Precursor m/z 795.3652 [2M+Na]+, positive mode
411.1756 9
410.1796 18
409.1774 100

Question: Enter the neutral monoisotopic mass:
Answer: 386.1873
Question: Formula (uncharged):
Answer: C21H27ClN4O
Question: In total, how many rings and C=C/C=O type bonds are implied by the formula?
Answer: 10
Question: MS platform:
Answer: Bruker timsTOF Pro 2
Question: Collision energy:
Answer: 40 eV
Question: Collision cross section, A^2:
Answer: 277.9
